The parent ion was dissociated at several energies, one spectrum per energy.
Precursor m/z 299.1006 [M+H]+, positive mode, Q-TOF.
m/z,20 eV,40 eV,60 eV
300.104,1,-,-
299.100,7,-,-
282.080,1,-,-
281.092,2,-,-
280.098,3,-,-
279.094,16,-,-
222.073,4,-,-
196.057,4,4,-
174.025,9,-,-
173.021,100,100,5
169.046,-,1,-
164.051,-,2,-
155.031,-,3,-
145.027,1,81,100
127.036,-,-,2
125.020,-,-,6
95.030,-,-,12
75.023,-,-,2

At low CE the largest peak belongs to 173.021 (C8H4F3O+); by high CE, 145.027 (C7H4F3+) is largest.
- Annotated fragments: 279.094 C14H13F2N2O2+, 173.021 C8H4F3O+, 145.027 C7H4F3+
- Based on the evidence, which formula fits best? C14H13F3N2O2
- Best-matching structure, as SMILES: Cc1noc(C)c1N(C)C(=O)c1ccccc1C(F)(F)F
